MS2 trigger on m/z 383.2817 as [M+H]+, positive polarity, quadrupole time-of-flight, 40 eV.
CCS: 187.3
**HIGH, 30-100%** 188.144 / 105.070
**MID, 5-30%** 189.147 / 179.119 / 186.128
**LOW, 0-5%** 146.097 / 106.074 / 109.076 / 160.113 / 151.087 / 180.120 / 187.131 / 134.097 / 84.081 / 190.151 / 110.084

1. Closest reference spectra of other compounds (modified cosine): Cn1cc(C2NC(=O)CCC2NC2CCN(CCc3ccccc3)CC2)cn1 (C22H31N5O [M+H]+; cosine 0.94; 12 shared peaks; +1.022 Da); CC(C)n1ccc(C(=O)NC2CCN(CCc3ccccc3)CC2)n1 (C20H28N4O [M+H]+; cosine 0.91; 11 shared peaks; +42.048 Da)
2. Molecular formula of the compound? C23H34N4O
3. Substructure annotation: secondary amine; tertiary amine; benzene ring; piperidine; imidazole
4. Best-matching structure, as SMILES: CCn1ccnc1C1OCCCC1NC1CCN(CCc2ccccc2)CC1
